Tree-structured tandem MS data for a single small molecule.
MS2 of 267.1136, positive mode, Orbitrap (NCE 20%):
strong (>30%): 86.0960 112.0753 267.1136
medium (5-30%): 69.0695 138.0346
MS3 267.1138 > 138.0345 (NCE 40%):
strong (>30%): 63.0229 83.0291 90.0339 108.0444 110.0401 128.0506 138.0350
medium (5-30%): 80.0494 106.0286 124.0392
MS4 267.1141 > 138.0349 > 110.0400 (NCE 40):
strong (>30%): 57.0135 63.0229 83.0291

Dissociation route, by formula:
C13H16FN2O3+ -(C6H11NO2)-> C7H5FNO+ -(CO)-> C6H5FN+
- Which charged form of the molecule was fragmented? [M+H]+
- Formula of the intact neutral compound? C13H15FN2O3
- Structure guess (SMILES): O=C(O)c1ccc(NC(=O)N2CCCCC2)c(F)c1
